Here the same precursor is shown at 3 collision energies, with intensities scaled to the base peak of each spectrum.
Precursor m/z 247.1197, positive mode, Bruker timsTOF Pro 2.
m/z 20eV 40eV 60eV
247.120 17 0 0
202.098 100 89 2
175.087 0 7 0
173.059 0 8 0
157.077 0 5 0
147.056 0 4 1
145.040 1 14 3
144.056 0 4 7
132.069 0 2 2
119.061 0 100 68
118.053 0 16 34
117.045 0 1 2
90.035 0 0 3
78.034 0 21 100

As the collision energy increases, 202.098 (C11H12N3O+) gives way to 78.034 (C5H4N+) as the dominant ion.
Question: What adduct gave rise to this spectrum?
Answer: [M+H]+
Question: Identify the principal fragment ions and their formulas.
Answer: 202.098 C11H12N3O+, 145.040 C8H5N2O+, 119.061 C7H7N2+, 118.053 C7H6N2+, 78.034 C5H4N+
Question: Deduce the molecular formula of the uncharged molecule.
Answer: C12H14N4O2
Question: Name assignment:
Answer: (2R)-2-({imidazo[1,2-a]pyridin-3-yl}formamido)butanamide
Question: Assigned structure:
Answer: c1ccn2c(C(=O)NC(CC)C(N)=O)cnc2c1
